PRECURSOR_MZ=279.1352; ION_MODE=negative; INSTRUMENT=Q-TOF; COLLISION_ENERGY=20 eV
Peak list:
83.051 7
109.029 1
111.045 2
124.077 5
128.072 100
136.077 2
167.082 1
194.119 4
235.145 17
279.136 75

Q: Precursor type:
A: [M-H]-
Q: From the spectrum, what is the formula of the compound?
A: C14H20N2O4
Q: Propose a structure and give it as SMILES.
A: Cc1noc(C)c1C(C)C(=O)NC(C)(C(=O)O)C1CC1
Q: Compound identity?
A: 2-cyclopropyl-2-[2-(3,5-dimethyl-1,2-oxazol-4-yl)propanamido]propanoic acid
